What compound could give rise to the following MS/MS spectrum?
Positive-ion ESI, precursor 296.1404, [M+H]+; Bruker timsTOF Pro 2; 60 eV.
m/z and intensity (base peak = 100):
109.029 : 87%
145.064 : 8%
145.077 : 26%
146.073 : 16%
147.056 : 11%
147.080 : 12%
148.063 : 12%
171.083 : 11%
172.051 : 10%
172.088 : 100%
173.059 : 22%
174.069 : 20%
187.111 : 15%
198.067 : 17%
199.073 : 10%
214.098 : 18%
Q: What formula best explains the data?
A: C17H17N3O2
Q: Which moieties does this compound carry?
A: amide; benzene ring; furan; imidazole
Q: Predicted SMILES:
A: Cc1occc1C(=O)Nc1ccc2c(c1)nc(C1CC1)n2C
